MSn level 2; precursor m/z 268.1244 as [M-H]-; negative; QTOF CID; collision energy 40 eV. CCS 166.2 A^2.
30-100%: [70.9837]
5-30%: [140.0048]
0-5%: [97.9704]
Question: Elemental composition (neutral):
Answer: C11H19N5OS
Question: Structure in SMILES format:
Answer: CC(C)C1CN(C)CCN1C(=O)Nc1cnns1
